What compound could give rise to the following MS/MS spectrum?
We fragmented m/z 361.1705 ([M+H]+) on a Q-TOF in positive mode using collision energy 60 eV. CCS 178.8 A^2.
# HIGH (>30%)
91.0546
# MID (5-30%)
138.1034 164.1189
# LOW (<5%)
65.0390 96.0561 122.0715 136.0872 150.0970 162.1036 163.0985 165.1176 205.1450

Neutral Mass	360.1620
Formula	C18H24N4O2S
Smiles	O=S(=O)(Cc1ccccc1)N1CCCC1c1nnc2n1CCCCC2
